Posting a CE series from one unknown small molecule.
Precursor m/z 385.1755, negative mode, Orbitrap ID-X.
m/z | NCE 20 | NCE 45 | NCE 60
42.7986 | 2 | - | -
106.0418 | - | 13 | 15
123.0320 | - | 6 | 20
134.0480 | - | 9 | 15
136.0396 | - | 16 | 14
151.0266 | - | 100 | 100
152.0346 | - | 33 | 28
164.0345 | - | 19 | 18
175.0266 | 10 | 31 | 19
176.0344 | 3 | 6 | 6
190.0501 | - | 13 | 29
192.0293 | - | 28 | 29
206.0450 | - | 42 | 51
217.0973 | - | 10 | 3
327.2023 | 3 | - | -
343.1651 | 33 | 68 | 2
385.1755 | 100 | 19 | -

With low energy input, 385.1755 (C21H25N2O5-) is the prominent product ion; with high energy input, 151.0266 (C7H5NO3-) is.
adduct: [M-H]-
fragments: 343.1651 C19H23N2O4-, 217.0973 C12H13N2O2-, 206.0450 C10H8NO4-, 192.0293 C9H6NO4-, 190.0501 C10H8NO3-, 175.0266 C9H5NO3-, 164.0345 C8H6NO3-, 152.0346 C7H6NO3-
formula: C21H26N2O5
class: Benzoxazines / Benzoxazinones
smiles: COc1ccc(CC(C)(C)NCC(O)c2cc(O)cc3c2OCC(=O)N3)cc1
name: Olodaterol
